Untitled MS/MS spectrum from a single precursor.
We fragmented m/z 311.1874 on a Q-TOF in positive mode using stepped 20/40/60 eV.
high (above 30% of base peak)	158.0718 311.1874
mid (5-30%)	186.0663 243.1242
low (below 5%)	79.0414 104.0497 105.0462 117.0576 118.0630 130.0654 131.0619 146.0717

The [M+H]+ assignment implies a neutral mass of 311.1874 - 1.0073 = 310.1801 Da.
There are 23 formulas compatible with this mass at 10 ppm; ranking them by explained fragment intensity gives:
C18H22N4O +2.5 ppm, 95%
C8H20F2N10O +3.7 ppm, 95%
C11H19FN10 +7.4 ppm, 95%
Candidates C18H22N4O and C11H19FN10 explain the spectrum equally; C18H22N4O is correct (+2.5 ppm, RDBE 10).
Breaking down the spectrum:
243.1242 C13H15N4O+, loss of C5H8
186.0663 C10H8N3O+, loss of C8H15N
158.0718 C9H8N3+, loss of C9H15NO
146.0717 C8H8N3+, loss of C10H15NO
Taken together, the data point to C1CC1C(C)N(C(=O)Cn1nccc1-c1ccncc1)C1CC1 (C18H22N4O).
